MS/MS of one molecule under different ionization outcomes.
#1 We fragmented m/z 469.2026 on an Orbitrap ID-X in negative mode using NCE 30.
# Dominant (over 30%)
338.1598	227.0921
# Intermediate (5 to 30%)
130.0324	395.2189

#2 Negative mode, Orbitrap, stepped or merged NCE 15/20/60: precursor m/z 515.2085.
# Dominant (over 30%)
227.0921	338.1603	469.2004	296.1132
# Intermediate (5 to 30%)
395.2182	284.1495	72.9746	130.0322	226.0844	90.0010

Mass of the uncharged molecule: 470.2099 from 469.2026 as [M-H]-; 470.2103 from 515.2085 as [M+HCOO]-.
MolecularFormula: C23H30N6O3S. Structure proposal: C(Sc1nnc2n(CCC)c(=O)c3ccc(C(=O)NC4CCCC4)cc3n12)C(=O)NC(C)C.
